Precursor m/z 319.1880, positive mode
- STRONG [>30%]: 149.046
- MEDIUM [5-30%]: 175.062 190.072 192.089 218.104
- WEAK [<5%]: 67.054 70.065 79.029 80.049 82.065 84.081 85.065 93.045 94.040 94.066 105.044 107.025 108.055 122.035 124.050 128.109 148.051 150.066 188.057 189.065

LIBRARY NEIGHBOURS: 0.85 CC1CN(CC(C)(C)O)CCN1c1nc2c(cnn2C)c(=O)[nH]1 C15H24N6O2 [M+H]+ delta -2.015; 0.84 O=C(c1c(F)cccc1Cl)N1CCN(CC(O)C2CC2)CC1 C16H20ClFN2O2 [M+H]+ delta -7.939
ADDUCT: [M+H]+
NEUTRAL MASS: 318.1804
CANDIDATE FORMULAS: C15H22N6O2 (+0.9 ppm), C9H24F2N6O4 (-6.2 ppm), C15H27FN2O2S (+9.4 ppm); 24 CHNOPSFCl formulas within 10 ppm
FORMULA: C15H22N6O2
SMILES: [nH]1c(N2CCN(CC3CCCO3)CC2)nc2c(cnn2C)c1=O
INSTRUMENT: Bruker timsTOF Pro 2
COLLISION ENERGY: 60 eV
CCS: 181.1
